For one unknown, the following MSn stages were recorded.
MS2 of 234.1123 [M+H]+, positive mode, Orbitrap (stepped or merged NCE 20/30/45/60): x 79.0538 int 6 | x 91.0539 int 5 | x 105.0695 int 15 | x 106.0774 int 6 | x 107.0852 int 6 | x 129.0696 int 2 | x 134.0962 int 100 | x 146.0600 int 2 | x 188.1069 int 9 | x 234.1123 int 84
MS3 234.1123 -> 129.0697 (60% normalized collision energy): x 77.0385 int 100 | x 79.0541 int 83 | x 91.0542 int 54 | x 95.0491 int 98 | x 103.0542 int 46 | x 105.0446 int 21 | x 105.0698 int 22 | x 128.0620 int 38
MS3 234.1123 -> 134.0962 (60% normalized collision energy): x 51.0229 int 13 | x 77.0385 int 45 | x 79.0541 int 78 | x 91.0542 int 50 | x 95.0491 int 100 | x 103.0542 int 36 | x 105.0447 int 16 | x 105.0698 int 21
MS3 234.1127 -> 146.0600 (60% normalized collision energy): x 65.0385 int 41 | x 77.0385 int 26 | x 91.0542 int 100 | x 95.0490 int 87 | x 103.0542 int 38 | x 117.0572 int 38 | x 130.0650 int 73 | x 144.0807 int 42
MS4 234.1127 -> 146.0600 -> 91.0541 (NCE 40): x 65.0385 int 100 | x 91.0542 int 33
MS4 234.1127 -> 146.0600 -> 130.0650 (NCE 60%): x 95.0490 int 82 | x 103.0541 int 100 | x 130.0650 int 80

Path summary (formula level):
C13H16NO3+ -(C3H7NO3)-> C10H9+
C13H16NO3+ -(C4H4O3)-> C9H12N+
C13H16NO3+ -(C4H8O2)-> C9H8NO+ -(C2HNO)-> C7H7+
C13H16NO3+ -(C4H8O2)-> C9H8NO+ -(O)-> C9H8N+
- Write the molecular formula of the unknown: C13H15NO3
- 2D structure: c1(C)cc(N2CC(C(=O)O)CC2=O)ccc1C
